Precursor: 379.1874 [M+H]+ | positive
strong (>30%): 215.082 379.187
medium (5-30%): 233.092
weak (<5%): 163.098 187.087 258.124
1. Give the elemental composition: C20H22N6O2
2. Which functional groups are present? amide, benzene ring, piperazine, pyrazole, pyrimidine
3. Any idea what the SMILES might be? N1(c2ncccn2)CCN(C(=O)c2nn(-c3ccccc3)cc2OCC)CC1
4. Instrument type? Orbitrap ID-X
5. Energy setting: 20% (normalized)
